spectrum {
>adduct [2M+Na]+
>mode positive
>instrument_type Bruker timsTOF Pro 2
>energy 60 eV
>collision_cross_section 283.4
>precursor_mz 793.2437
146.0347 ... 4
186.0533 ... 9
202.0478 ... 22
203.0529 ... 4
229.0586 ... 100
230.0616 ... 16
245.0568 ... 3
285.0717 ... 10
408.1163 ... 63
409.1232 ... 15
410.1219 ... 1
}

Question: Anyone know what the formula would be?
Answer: C19H19N3O6
Question: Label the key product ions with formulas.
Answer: 408.1163 C19H19N3NaO6+; 229.0586 C10H10N2NaO3+; 202.0478 C9H9NNaO3+; 186.0533 C9H9NNaO2+
Question: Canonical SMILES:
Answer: COc1ccc(OCC(=O)Nc2nonc2-c2ccc(OC)c(OC)c2)cc1
